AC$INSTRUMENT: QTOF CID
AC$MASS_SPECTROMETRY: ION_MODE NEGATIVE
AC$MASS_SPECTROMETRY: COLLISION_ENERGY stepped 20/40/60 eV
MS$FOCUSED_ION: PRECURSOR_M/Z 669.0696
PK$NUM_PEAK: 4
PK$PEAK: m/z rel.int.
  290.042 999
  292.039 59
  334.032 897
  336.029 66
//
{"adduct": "[2M-H]-", "formula": "C13H15ClFNO4S", "fragments": "290.042 C12H14ClFNO2S-", "smiles": "CC1CCC(C(=O)O)CN1S(=O)(=O)c1ccc(F)cc1Cl"}
